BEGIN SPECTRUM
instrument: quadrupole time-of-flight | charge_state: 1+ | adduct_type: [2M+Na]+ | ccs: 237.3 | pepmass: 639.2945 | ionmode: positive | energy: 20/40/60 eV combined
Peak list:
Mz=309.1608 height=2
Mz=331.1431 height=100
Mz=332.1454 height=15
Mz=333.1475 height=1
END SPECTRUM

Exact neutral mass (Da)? 308.1525. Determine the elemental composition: C19H20N2O2.
